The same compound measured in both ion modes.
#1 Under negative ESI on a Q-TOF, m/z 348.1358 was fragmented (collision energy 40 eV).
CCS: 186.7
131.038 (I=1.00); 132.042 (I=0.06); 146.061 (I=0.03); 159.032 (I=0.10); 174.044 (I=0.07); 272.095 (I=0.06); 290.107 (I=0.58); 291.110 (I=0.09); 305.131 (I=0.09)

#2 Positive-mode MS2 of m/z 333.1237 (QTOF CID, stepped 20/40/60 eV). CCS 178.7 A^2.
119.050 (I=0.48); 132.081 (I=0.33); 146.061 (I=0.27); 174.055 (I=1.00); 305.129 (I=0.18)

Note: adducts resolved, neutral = 349.1431 from 348.1358 as [M-H]-; 349.1430 from 333.1237 as [M+H-NH3]+.
- Empirical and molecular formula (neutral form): C20H19N3O3
- Major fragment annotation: from the [M+H-NH3]+ precursor, 305.129 C19H17N2O2+, 174.055 C10H8NO2+, 146.061 C9H8NO+, 132.081 C9H10N+, 119.050 C8H7O+
- Best-matching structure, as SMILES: c12ccccc1C(C(N)=O)N(C(=O)c1cc3ccc(OC)cc3[nH]1)CC2
